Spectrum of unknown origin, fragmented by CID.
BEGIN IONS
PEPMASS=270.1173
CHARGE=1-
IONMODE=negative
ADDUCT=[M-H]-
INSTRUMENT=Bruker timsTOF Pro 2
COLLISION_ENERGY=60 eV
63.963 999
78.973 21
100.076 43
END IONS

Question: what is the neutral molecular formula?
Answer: C13H21NO3S
Question: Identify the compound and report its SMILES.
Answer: CCCC(O)CNS(=O)(=O)Cc1ccccc1C
